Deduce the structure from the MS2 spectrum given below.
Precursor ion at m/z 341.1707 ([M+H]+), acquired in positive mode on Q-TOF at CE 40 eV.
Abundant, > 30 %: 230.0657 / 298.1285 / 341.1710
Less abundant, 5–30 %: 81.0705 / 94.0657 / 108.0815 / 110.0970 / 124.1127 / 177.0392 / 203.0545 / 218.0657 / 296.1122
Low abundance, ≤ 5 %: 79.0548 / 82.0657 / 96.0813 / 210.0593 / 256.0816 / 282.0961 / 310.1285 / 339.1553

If [M+H]+ is correct, the neutral compound is 341.1707 - 1.0073 = 340.1634 Da.
46 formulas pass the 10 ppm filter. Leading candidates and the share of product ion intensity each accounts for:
C10H25FN8S2 +1.9 ppm, 99%
C15H19F3N6 +3.2 ppm, 100%
C17H25FN2O2S +4.0 ppm, 99%
C12H26ClFN6S +6.5 ppm, 100%
Equal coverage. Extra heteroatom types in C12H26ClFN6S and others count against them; C15H19F3N6 stands (+3.2 ppm, RDBE 8).
The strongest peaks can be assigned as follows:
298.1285 C13H15F3N5+, loss of C2H5N
230.0657 C8H7F3N5+, loss of C7H13N
218.0657 C7H7F3N5+, loss of C8H13N
203.0545 C7H6F3N4+, loss of C8H14N2
124.1127 C8H14N+, loss of C7H6F3N5
Solution: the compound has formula C15H19F3N6 and SMILES Cc1cc(N2CC3CCN(C)CC3C2)n2nc(C(F)(F)F)nc2n1.
